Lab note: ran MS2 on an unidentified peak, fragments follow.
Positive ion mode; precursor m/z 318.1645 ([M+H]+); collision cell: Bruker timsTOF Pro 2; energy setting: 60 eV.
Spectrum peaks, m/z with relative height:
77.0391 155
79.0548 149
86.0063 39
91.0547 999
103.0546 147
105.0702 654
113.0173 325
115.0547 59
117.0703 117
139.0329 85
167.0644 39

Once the [M+H]+ adduct is accounted for, M = 318.1645 - 1.0073 = 317.1572 Da.
Elemental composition C17H23N3OS (+3.3 ppm, RDBE 8), picked from 31 formulas within 10 ppm.
Given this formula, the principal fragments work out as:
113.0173 C4H5N2S+, loss of C13H19NO
105.0702 C8H9+, loss of C9H15N3OS
91.0547 C7H7+, loss of C10H17N3OS; benzyl/tropylium
79.0548 C6H7+, loss of C11H17N3OS
77.0391 C6H5+, loss of C11H19N3OS; phenyl
Annotation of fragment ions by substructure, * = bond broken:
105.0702 *CC(*)c1ccccc1
91.0547 *C(*)c1ccccc1
79.0548 *c1ccccc1
77.0391 *c1ccccc1
The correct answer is (3R)-3-phenyl-3-{[1-(1,3-thiazol-2-yl)piperidin-4-yl]amino}propan-1-ol, C17H23N3OS, SMILES OCCC(NC1CCN(c2nccs2)CC1)c1ccccc1.
